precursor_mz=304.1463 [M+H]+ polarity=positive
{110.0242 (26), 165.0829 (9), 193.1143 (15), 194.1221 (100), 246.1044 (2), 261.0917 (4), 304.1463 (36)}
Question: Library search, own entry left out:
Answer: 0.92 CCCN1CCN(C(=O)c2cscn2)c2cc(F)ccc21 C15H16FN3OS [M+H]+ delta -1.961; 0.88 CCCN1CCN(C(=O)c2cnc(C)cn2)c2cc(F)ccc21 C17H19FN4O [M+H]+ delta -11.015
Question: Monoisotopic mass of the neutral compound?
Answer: 303.1383
Question: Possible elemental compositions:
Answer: C16H18FN3O2 (+2.4 ppm), C11H24F2NO4P (-6.9 ppm), C9H23F2N5S2 (+9.0 ppm); 27 CHNOPSFCl formulas within 10 ppm
Question: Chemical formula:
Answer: C16H18FN3O2
Question: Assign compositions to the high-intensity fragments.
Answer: 261.0917 C13H12FN3O2+, 194.1221 C11H15FN2+, 193.1143 C11H14FN2+, 165.0829 C9H10FN2+, 110.0242 C5H4NO2+
Question: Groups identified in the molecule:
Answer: amide; aniline nitrogen; benzene ring; aryl fluoride
Question: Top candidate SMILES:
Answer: CCCN1CCN(C(=O)c2ncoc2C)c2cc(F)ccc21
Question: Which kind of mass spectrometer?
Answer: Bruker timsTOF Pro 2
Question: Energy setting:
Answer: 20 eV
Question: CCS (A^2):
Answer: 167.4
